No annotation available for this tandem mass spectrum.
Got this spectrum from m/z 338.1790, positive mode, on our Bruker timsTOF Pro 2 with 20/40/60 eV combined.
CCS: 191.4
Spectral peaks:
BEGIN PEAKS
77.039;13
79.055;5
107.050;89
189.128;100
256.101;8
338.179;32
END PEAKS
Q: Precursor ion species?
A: [M+H]+
Q: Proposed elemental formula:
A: C18H27NO3S
Q: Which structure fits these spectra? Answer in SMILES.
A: O=S1(=O)CCCC(NCc2cccc(OC3CCCCC3)c2)C1
